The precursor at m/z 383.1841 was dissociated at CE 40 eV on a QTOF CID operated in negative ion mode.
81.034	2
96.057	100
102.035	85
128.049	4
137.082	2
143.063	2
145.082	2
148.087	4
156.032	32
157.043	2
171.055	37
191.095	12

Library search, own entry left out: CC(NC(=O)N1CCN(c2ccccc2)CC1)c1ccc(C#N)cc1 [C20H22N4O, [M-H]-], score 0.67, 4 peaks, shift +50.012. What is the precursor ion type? [M+HCOO]-. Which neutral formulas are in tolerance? C18H22N6O (+1.1 ppm), C10H23F5N6O (+1.6 ppm), C15H23FN6O2 (-2.2 ppm), C18H30N2S2 (+2.5 ppm), C10H26N8O3S (+3.1 ppm); 36 CHNOPSFCl formulas within 10 ppm. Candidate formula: C18H22N6O. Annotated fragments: 191.095 C9H11N4O-, 171.055 C10H7N2O-, 148.087 C8H10N3-, 128.049 C9H6N-, 102.035 C7H4N-, 96.057 C4H6N3-. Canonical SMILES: CCc1nc2n(n1)CCCC2NC(=O)NC(C)c1cccc(C#N)c1.
